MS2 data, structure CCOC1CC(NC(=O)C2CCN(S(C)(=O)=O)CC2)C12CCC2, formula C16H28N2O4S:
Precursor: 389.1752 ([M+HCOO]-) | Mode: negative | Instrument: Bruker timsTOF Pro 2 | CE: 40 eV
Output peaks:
78.9721; 5.5 / 93.9959; 100.0 / 162.0601; 17.7 / 188.0390; 58.1 / 190.1246; 6.0 / 191.1147; 3.3 / 219.1512; 4.8 / 265.1909; 13.7 / 269.0980; 2.7 / 270.1175; 2.3 / 343.1689; 46.5
